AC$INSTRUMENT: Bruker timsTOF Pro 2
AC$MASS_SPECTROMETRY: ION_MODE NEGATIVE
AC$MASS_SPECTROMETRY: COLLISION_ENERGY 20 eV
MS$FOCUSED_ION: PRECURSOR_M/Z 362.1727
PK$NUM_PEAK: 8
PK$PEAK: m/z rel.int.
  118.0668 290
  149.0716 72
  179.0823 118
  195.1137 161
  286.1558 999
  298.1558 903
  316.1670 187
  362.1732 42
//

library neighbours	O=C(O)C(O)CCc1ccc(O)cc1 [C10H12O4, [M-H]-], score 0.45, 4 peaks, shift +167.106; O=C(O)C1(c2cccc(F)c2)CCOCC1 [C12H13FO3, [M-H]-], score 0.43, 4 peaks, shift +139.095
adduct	[M+HCOO]-
candidate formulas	C17H23N3O3 (+1.8 ppm), C11H24N7O2P (+5.0 ppm), C17H23F4N (-6.8 ppm); 22 CHNOPSFCl formulas within 10 ppm
formula	C17H23N3O3
fragments	298.1558 C17H20N3O2-, 286.1558 C16H20N3O2-, 118.0668 C8H8N-
groups	alcohol, urea, benzene ring
smiles	Cc1noc(C)c1C(C)CNC(=O)NC(CO)c1ccccc1
name	3-[2-(3,5-dimethyl-1,2-oxazol-4-yl)propyl]-1-(2-hydroxy-1-phenylethyl)urea
